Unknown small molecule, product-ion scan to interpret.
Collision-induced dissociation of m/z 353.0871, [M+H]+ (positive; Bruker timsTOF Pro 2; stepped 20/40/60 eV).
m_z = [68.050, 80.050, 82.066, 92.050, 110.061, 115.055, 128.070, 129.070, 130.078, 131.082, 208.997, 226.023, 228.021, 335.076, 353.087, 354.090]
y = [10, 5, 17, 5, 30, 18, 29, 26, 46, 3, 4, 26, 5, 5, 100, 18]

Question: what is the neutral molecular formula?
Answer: C16H21BrN2O2
Question: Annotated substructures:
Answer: amide, alcohol, secondary amine, benzene ring, pyrrolidine, aryl bromide
Question: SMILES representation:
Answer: Cc1ccc(Br)cc1C1(NC(=O)CC2CNCC2O)CC1
